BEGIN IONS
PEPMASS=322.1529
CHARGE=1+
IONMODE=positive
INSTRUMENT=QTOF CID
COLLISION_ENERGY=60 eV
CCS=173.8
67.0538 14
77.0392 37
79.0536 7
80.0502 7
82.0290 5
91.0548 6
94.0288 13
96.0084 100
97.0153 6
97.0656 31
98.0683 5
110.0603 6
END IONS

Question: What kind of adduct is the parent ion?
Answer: [M+Na]+
Question: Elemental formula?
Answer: C17H21N3O2
Question: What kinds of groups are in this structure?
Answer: amide, aniline nitrogen, nitrile, benzene ring, piperidine
Question: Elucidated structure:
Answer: N#Cc1ccccc1N1CCC(NC(=O)C2CCOC2)CC1
